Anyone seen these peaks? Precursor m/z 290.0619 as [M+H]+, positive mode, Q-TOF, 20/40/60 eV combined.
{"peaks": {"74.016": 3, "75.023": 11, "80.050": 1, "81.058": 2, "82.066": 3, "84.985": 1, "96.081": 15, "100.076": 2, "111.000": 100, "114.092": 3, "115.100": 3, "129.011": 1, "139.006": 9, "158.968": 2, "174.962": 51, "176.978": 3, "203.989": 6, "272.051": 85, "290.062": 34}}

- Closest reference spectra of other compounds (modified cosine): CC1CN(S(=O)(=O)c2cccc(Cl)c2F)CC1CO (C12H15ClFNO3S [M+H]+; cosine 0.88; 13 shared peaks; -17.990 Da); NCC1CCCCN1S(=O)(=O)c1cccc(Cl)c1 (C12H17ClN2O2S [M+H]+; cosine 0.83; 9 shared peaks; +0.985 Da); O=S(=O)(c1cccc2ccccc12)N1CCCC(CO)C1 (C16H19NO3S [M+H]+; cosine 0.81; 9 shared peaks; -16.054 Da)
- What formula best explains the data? C12H16ClNO3S
- Can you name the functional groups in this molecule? alcohol; sulfonamide; benzene ring; pyrrolidine; aryl chloride
- Best-matching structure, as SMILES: CC1CN(S(=O)(=O)c2ccc(Cl)cc2)CC1CO
